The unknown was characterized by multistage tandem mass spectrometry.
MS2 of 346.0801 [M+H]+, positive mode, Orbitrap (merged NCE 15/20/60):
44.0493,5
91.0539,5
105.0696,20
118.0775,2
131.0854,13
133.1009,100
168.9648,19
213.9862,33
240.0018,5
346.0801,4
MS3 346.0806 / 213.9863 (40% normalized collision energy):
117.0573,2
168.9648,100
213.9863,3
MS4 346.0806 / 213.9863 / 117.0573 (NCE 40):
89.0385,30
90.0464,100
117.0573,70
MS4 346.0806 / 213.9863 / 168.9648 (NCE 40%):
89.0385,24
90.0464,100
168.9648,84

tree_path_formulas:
C18H21BrNO+, minus C10H12 gives C8H9BrNO+, minus BrH2O gives C8H7N+
C18H21BrNO+, minus C10H12 gives C8H9BrNO+, minus CH3NO gives C7H6Br+
Q: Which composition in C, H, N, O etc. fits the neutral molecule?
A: C18H20BrNO
Q: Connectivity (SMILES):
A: Cc1ccc(C)c(C(C)NC(=O)Cc2ccc(Br)cc2)c1
Q: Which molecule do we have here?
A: 2-(4-bromophenyl)-N-[1-(2,5-dimethylphenyl)ethyl]acetamide
